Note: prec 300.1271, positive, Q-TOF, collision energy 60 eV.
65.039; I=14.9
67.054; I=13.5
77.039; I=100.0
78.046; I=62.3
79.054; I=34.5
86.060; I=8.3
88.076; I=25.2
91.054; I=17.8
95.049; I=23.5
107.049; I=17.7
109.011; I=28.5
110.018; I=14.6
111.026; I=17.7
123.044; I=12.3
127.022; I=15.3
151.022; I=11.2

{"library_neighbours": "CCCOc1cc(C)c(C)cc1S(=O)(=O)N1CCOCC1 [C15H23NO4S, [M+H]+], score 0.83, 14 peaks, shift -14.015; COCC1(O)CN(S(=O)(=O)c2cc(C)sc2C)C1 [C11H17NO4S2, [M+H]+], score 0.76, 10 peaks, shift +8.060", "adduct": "[M+H]+", "neutral_mass": "299.1191", "candidate_formulas": "C14H21NO4S (+2.3 ppm), C10H21NO9 (-6.0 ppm), C18H13N5 (+9.1 ppm); 28 CHNOPSFCl formulas within 10 ppm", "formula": "C14H21NO4S", "fragments": "79.054 C6H7+; 78.046 C6H6+; 77.039 C6H5+", "diagnostic_ions": "77.039 = phenyl", "smiles": "O=S(=O)(c1cc(C)ccc1OCCC)N1CCOCC1"}
